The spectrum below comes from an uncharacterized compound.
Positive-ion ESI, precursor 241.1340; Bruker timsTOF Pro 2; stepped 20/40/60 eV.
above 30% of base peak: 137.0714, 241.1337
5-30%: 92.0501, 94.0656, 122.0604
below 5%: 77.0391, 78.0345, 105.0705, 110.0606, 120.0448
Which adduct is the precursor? [M+H]+
Suggest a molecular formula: C15H16N2O
Compound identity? 6-methyl-N-(1-phenylethyl)pyridine-3-carboxamide
Propose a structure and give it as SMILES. N(C(=O)c1ccc(C)nc1)C(C)c1ccccc1
